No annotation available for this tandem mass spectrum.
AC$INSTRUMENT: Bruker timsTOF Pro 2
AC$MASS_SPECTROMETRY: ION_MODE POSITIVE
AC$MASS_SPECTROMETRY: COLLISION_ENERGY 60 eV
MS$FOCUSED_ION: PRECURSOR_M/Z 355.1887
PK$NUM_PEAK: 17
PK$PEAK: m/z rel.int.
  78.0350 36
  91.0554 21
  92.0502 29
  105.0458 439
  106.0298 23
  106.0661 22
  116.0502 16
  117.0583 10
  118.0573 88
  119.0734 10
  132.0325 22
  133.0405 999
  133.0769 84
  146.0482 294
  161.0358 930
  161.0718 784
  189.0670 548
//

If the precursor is [M+H]+, then M = 355.1887 - 1.0073 = 354.1814 Da.
Tolerance 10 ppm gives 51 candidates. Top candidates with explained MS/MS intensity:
C18H22N6O2 +2.8 ppm, 98%
C18H30N2OS2 +4.1 ppm, 100%
C15H26N6O2S -6.7 ppm, 100%
Fragment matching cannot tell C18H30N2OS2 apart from C18H22N6O2; the correct formula is C18H22N6O2 (+2.8 ppm, RDBE 11).
Explained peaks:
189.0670 C10H9N2O2+, loss of C8H14N4
161.0718 C9H9N2O+, loss of C9H14N4O
161.0358 C8H5N2O2+, loss of C10H18N4
133.0769 C8H9N2+, loss of C10H14N4O2
133.0405 C7H5N2O+, loss of C11H18N4O
105.0458 C6H5N2+, loss of C12H18N4O2
78.0350 C5H4N+, loss of C13H19N5O2
Substructures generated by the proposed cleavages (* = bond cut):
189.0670 *C(=O)c1ccc2c(c1)[nH]c(=O)n2CC
161.0718 *c1ccc2c(c1)[nH]c(=O)n2CC
161.0358 *C(=O)c1ccc2c(c1)[nH]c(=O)n2*
133.0405 *c1ccc2c(c1)[nH]c(=O)n2*
The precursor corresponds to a C18H22N6O2 species with structure CCn1c(=O)[nH]c2cc(C(=O)N3CCC(c4nncn4C)CC3)ccc21.
